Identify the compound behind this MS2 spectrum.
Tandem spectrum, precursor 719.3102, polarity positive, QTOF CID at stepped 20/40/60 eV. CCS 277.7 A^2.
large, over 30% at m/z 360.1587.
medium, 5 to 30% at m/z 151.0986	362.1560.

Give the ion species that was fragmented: [2M+H]+
Give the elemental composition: C18H22ClN5O
Identify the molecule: 3-[(2-chlorophenyl)methyl]-1-{3,7-dimethyl-5H,6H,7H,8H-[1,2,4]triazolo[4,3-a]pyrazine-6-carbonyl}azetidine
Assigned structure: Cc1nnc2n1CC(C(=O)N1CC(Cc3ccccc3Cl)C1)N(C)C2
